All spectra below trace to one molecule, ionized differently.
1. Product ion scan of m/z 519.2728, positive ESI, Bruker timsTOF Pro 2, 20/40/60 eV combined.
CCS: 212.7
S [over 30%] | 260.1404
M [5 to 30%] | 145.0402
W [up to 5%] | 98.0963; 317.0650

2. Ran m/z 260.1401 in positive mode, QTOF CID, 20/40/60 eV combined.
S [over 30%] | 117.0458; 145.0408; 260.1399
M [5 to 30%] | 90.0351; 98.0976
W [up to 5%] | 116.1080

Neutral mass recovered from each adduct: 259.1328 from 519.2728 as [2M+H]+, 259.1328 from 260.1401 as [M+H]+.
formula	C14H17N3O2
fragments	from the [M+H]+ precursor, 145.0408 C8H5N2O+, 117.0458 C7H5N2+, 116.1080 C6H14NO+, 98.0976 C6H12N+
smiles	N1(C(=O)c2cc3cccnc3[nH]2)CCCC(O)C1C
